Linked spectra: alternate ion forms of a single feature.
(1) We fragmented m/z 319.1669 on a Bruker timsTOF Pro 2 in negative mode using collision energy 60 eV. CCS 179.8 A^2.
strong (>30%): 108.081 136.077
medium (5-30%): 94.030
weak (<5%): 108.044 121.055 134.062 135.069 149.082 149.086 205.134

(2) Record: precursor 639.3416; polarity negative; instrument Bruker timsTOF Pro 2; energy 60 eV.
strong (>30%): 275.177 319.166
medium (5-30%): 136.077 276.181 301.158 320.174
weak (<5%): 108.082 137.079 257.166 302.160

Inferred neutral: 320.1742 from 319.1669 as [M-H]-, 320.1744 from 639.3416 as [2M-H]-
Q: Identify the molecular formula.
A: C17H24N2O4
Q: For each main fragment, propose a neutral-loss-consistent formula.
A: from the [M-H]- precursor, 136.077 C8H10NO-, 135.069 C8H9NO-, 134.062 C8H8NO-, 108.081 C7H10N-, 94.030 C5H4NO-
Q: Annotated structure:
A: CC(C)c1cc(C(=O)N2CCCCC2CCC(=O)O)cc(O)n1
